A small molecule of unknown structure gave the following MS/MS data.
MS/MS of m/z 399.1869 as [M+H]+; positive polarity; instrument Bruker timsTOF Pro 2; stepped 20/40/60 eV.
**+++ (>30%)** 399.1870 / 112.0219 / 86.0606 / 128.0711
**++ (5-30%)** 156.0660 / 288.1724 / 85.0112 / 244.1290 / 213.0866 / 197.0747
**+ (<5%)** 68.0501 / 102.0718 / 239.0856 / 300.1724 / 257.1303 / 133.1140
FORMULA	C18H27FN4O3S
SMILES	CC(=O)N1CC(O)CC1C(=O)N(C)CC1CC(F)CN1Cc1scnc1C
